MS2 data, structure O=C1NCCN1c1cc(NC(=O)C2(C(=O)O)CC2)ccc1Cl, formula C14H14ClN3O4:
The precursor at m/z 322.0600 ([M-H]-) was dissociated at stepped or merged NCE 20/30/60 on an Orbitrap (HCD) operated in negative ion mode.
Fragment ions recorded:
peak_mz | Abundance
41.9981 | 19
104.0376 | 4
146.0356 | 13
174.0668 | 21
210.0434 | 47
235.0638 | 17
242.0929 | 18
278.0695 | 100
322.0596 | 27
